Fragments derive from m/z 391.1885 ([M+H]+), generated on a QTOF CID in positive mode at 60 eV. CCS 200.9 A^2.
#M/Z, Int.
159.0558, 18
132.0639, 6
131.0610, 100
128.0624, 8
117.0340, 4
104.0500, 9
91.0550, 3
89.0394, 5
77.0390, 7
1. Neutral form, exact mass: 390.1804
2. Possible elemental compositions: C11H31N6O5PS (-0.5 ppm), C21H22N6O2 (+2.0 ppm), C18H28F2N2O3S (+6.0 ppm); 103 CHNOPSFCl formulas within 10 ppm
3. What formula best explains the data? C21H22N6O2
4. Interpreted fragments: 128.0624 C10H8+, 117.0340 C8H5O+, 104.0500 C7H6N+, 89.0394 C7H5+, 77.0390 C6H5+
5. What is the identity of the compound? 4-phenyl-1-{2-[4-(1H-1,2,3,4-tetrazol-1-yl)phenyl]acetyl}piperidine-4-carboxamide
6. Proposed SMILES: NC(=O)C1(c2ccccc2)CCN(C(=O)Cc2ccc(-n3cnnn3)cc2)CC1
